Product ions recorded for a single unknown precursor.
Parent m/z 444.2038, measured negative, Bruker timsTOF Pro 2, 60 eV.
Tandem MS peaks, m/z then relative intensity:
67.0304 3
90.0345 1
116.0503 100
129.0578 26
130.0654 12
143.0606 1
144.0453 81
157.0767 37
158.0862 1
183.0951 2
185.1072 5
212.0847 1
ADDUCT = [M+HCOO]-
FORMULA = C24H25N5O
SMILES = O=C(NCc1cccc(Cn2ccnc2)c1)N1CCCn2c(cc3ccccc32)C1
